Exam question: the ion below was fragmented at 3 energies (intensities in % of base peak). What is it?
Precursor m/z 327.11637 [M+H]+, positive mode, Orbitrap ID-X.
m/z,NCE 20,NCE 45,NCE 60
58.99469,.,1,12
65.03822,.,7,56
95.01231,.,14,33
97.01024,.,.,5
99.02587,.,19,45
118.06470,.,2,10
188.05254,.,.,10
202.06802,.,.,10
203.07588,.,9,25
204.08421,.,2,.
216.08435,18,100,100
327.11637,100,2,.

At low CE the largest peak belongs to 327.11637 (C18H19N2O2S+); by high CE, 216.08435 (C13H14NS+) is largest.
FRAGMENTS	216.08435 C13H14NS+; 203.07588 C12H13NS+; 95.01231 C5H3O2+
FORMULA	C18H18N2O2S
SMILES	c1coc(C(=O)NCCc2sc(-c3cccc(C)c3)nc2C)c1
